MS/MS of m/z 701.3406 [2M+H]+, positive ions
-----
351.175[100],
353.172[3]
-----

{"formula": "C18H26N2O3S", "instrument": "Bruker timsTOF Pro 2", "collision_energy": "20 eV", "ccs": "262.1"}
